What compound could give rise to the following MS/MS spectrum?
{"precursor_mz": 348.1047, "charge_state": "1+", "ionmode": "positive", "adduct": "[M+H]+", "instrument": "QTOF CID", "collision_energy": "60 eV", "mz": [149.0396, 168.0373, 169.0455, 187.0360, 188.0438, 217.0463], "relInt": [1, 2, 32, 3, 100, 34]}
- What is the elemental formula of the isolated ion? C18H16F2NO4+
- Loss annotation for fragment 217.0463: C5H9NO3
- what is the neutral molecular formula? C18H15F2NO4
- Please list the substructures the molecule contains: carboxylic acid; amide; benzene ring; morpholine; aryl fluoride
- SMILES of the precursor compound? O=C(O)C1CN(C(=O)c2ccc(-c3ccc(F)cc3)cc2F)CCO1
